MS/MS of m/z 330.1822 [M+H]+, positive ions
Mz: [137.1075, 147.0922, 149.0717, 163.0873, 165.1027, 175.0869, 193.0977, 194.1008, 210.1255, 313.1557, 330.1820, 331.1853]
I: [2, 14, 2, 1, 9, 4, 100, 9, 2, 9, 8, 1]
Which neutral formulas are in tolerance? C11H29ClN5O2P (+0.6 ppm), C18H23N3O3 (+3.0 ppm), C16H20FN7 (-4.6 ppm), C18H23F4N (-5.3 ppm), C15H27N3O3S (-7.3 ppm); 34 CHNOPSFCl formulas within 10 ppm. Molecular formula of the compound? C18H23N3O3. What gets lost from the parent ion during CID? H3N (ammonia) to 313.1557. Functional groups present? amide; alcohol; benzene ring; pyrazole. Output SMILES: c1ccccc1C(CO)NC(=O)c1cn(C)nc1C1CCOCC1. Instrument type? Bruker timsTOF Pro 2. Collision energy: 20 eV. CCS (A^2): 178.0.
